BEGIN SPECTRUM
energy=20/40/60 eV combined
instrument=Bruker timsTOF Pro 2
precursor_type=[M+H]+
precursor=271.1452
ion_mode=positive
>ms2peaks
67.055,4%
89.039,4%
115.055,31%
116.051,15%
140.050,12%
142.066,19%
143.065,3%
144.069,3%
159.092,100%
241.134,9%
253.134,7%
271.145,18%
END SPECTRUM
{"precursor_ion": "C16H19N2O2+", "formula": "C16H18N2O2", "rdbe": "9", "groups": "amide; nitrile; benzene ring", "name": "N-[1-(3-cyanophenyl)cyclopropyl]-3-(oxetan-2-yl)propanamide", "smiles": "N#Cc1cccc(C2(NC(=O)CCC3CCO3)CC2)c1"}
